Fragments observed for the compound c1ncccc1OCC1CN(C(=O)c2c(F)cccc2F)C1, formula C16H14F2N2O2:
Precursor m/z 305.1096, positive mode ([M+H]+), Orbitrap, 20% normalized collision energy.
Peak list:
96.044 169
141.014 117
148.075 59
287.099 20
305.110 999
